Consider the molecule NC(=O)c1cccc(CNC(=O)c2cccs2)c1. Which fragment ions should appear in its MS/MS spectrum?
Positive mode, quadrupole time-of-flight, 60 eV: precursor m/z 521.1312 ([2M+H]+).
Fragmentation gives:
79.055,21; 107.050,26; 110.006,24; 110.990,366; 129.072,55; 134.061,263
173.042,29; 201.037,55; 216.048,106; 244.043,999
Ion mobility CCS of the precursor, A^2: 220.1
